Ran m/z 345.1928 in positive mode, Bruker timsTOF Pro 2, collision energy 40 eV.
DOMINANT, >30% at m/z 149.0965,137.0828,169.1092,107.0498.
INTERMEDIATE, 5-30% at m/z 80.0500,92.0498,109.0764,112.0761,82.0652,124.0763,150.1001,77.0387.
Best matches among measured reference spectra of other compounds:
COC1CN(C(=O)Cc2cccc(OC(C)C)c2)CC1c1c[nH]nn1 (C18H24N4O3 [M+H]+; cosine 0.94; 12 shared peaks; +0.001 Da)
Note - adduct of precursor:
[M+H]+
Possible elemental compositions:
C13H27F3N4OS (-0.7 ppm), C12H30Cl2N6O (-0.8 ppm), C18H24N4O3 (+2.0 ppm), C13H22F2N8O (-8.5 ppm); 43 CHNOPSFCl formulas within 10 ppm
Provide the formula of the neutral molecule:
C18H24N4O3
Which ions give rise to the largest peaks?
169.1092 C7H13N4O+; 149.0965 C10H13O+; 137.0828 C6H9N4+; 107.0498 C7H7O+; 80.0500 C5H6N+
Identify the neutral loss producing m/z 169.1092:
C11H12O2
Please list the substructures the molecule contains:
amide; methoxy; benzene ring; pyrrolidine
Candidate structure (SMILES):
CCCOc1cccc(CC(=O)N2CC(OC)C(c3c[nH]nn3)C2)c1
Q: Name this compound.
1-[(3S,4S)-3-methoxy-4-(1H-1,2,3-triazol-4-yl)pyrrolidin-1-yl]-2-(3-propoxyphenyl)ethan-1-one
